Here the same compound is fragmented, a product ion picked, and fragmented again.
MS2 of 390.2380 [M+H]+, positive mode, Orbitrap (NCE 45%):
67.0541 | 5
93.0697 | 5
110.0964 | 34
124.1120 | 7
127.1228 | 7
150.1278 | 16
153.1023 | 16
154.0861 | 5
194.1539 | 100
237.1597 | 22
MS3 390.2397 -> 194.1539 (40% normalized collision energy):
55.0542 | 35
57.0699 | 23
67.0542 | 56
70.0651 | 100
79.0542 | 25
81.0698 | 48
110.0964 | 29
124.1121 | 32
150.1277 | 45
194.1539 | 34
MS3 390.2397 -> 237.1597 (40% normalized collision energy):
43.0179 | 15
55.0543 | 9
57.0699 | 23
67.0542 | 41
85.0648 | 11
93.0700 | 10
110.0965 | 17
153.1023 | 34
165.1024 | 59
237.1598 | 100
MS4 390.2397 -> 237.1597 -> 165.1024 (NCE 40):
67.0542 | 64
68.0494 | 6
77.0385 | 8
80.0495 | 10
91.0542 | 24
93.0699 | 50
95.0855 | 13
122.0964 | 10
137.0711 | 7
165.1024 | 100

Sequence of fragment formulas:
C21H32N3O4+ -(C9H12N2O3)-> C12H20NO+
C21H32N3O4+ -(C8H11NO2)-> C13H21N2O2+ -(C4H8O)-> C9H13N2O+
Write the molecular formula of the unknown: C21H31N3O4. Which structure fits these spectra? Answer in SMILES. COc1cccc(NC(=O)NC2CC3CCC(C2)N3C2CCOCC2)c1OC.
